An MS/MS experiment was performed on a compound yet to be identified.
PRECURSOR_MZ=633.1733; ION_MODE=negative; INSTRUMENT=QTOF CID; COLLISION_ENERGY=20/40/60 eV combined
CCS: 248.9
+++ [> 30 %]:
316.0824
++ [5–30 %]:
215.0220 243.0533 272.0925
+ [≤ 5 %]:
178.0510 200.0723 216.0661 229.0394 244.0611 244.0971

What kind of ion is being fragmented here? [2M-H]-. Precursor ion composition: C32H29N2O12-. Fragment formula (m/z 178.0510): C9H8NO3-. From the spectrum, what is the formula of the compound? C16H15NO6. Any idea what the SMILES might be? Cc1oc(CNC(=O)c2ccc3c(c2)OCCO3)cc1C(=O)O.
